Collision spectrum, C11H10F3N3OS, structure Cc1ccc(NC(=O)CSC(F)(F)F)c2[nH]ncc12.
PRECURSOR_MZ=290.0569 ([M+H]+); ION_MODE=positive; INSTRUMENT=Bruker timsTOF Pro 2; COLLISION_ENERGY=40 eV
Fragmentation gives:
# 30-100%
114.983	131.061	148.088	158.072	163.033	170.072	202.044
# 5-30%
104.050
